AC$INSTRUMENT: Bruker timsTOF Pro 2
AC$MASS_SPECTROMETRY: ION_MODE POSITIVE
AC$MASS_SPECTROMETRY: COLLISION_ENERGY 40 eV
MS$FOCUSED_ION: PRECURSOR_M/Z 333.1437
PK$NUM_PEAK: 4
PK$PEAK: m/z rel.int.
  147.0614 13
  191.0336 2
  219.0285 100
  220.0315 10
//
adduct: [M+H]+
candidate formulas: C18H21FN2OS (+1.7 ppm), C21H20N2S (+5.1 ppm), C20H19F3O (-7.2 ppm), C15H25FN2OS2 (-8.5 ppm); 62 CHNOPSFCl formulas within 10 ppm
formula: C18H21FN2OS
groups: amide; secondary amine; benzene ring; pyrrolidine; thiophene; aryl fluoride
smiles: CNCC1CCN(C(=O)c2cc(C)c(-c3ccc(F)cc3)s2)C1
